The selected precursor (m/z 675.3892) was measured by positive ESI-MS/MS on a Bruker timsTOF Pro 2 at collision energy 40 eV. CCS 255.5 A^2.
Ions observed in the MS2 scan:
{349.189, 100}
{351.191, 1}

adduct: [2M+Na]+
formula: C20H26N2O2
fragments: 349.189 C20H26N2NaO2+
